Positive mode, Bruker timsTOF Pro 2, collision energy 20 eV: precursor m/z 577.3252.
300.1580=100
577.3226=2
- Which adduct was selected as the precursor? [2M+Na]+
- Formula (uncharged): C16H23NO3
- Peak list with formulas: 300.1580 C16H23NNaO3+
